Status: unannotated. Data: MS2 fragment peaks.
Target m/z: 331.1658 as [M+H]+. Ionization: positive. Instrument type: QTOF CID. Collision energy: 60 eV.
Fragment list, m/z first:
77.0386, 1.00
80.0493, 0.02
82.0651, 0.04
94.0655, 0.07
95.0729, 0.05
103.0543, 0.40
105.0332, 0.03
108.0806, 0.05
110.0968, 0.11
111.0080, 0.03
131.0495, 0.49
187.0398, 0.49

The [M+H]+ assignment implies a neutral mass of 331.1658 - 1.0073 = 330.1585 Da.
Of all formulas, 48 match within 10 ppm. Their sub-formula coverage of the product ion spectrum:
C11H22N8O2S -0.4 ppm, 99%
C18H22N2O4 +1.7 ppm, 100%
C16H24F2N2OS +2.4 ppm, 100%
C16H19FN6O -5.8 ppm, 99%
Tied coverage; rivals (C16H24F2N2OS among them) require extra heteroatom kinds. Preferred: C18H22N2O4, +1.7 ppm, RDBE 9.
Can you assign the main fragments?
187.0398 C11H7O3+, loss of C7H16N2O
131.0495 C9H7O+, loss of C9H16N2O3
111.0080 C5H3O3+, loss of C13H20N2O
110.0968 C7H12N+, loss of C11H11NO4
108.0806 C7H10N+, loss of C11H13NO4
95.0729 C6H9N+, loss of C12H14NO4
94.0655 C6H8N+, loss of C12H15NO4
82.0651 C5H8N+, loss of C13H15NO4
77.0386 C6H5+, loss of C12H18N2O4; phenyl
Taken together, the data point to CN1CCC(O)(CNC(=O)c2ccc(Oc3ccccc3)o2)CC1 (C18H22N2O4).
